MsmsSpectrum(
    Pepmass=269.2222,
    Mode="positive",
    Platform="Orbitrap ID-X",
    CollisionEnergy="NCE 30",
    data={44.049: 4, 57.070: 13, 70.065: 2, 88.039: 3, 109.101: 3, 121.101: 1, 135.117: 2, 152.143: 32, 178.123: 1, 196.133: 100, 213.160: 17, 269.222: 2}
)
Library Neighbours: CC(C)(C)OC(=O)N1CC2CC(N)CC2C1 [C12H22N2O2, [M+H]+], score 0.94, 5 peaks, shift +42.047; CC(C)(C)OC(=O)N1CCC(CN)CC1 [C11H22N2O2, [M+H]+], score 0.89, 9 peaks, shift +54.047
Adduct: [M+H]+
Formula: C15H28N2O2
Smiles: NC1CCC2(CC1)CCN(C(=O)OC(C)(C)C)CC2
